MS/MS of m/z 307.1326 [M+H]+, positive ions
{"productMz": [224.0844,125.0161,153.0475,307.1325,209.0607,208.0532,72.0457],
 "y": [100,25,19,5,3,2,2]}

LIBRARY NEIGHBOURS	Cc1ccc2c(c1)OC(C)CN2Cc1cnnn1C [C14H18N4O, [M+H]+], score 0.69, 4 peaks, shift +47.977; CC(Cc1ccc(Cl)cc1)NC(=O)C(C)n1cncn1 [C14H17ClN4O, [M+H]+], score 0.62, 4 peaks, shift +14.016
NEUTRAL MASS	306.1247
FORMULA	C15H19ClN4O
PRECURSOR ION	C15H20ClN4O+
SMILES	Cc1nncn1CCNC(=O)C(C)(C)c1cccc(Cl)c1
INSTRUMENT	Bruker timsTOF Pro 2
COLLISION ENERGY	stepped 20/40/60 eV
CCS	166.6
